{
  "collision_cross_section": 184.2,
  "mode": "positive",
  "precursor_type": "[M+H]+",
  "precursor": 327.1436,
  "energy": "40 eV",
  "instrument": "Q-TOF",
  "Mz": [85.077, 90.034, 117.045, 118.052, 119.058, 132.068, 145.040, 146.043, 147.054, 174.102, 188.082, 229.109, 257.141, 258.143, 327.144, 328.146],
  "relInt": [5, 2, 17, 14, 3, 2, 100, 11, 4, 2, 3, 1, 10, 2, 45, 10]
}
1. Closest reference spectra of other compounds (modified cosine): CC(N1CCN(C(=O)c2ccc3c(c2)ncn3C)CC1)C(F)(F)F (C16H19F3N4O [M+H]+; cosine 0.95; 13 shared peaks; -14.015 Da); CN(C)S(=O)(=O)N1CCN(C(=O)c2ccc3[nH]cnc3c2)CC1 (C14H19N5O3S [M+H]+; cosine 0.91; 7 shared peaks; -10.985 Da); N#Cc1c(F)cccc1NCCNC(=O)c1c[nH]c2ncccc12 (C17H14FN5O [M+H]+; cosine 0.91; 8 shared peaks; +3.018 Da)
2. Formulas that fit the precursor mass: C10H23FN6OS2 (+1.4 ppm), C15H17F3N4O (+2.7 ppm), C9H19F5N4O3 (-4.3 ppm), C15H23ClN4S (+9.6 ppm); 47 CHNOPSFCl formulas within 10 ppm
3. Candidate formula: C15H17F3N4O
4. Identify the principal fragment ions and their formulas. 145.040 C8H5N2O+; 118.052 C7H6N2+; 117.045 C7H5N2+
5. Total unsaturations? 8
6. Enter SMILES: CC(N1CCN(C(=O)c2ccc3[nH]cnc3c2)CC1)C(F)(F)F
